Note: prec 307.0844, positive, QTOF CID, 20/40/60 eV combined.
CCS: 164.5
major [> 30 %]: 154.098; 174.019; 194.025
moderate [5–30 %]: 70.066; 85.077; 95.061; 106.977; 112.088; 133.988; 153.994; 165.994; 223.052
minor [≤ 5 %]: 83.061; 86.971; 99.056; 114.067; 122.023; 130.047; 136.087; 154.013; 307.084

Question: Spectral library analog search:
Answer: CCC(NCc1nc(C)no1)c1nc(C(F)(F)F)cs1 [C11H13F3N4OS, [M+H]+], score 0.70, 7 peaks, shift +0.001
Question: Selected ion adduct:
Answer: [M+H]+
Question: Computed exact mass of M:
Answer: 306.0762
Question: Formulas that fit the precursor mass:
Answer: C11H13F3N4OS (+3.0 ppm), C9H15F4N2O3P (+4.8 ppm), C13H11F5N2O (-6.6 ppm); 65 CHNOPSFCl formulas within 10 ppm
Question: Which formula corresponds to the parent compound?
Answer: C11H13F3N4OS
Question: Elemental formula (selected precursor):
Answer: C11H14F3N4OS+
Question: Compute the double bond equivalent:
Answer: 6
Question: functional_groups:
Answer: secondary amine; thiazole; trifluoromethyl
Question: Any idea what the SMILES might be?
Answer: CCC(NCc1noc(C)n1)c1nc(C(F)(F)F)cs1
